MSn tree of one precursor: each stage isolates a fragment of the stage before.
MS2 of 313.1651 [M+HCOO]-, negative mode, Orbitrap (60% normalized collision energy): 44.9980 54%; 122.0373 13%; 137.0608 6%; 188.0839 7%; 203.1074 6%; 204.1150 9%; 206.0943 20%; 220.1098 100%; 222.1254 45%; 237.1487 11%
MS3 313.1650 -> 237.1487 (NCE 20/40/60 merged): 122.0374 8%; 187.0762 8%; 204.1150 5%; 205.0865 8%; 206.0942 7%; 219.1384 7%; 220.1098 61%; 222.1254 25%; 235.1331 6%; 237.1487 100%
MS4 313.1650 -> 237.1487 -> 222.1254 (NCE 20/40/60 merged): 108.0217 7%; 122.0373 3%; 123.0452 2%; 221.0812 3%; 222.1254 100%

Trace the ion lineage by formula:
C16H25O6- -(C2H4O3)-> C14H21O3- -(CH3)-> C13H18O3-
Write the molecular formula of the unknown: C15H24O4
Which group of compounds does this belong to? Organooxygen compounds / Carbonyl compounds
Identify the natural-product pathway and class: Terpenoids > Sesquiterpenoids > Drimane sesquiterpenoids
Translate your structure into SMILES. CC1=CC(=O)C2C(C)(C)CC(O)CC2(C)C1(O)CO
What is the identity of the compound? Ustusol b
